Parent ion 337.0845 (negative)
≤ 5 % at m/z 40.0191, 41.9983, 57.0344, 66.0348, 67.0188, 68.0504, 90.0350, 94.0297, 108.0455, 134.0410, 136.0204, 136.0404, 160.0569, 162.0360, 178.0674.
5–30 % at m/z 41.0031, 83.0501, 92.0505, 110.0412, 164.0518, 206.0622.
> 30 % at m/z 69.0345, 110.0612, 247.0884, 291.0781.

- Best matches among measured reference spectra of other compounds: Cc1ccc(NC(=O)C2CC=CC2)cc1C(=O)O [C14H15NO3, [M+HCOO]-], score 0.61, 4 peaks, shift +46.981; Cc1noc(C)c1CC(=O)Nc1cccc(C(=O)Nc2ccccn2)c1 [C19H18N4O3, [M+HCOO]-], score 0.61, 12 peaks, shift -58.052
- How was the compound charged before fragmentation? [M+HCOO]-
- Neutral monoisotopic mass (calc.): 292.0859
- So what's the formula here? C14H13FN2O4
- Total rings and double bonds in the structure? 9
- Annotated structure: Cc1noc(C)c1CC(=O)Nc1ccc(F)c(C(=O)O)c1
- Which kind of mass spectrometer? Orbitrap ID-X, MSn scans merged into one pseudo-MS2
- Which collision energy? merged NCE 15/20/40/60
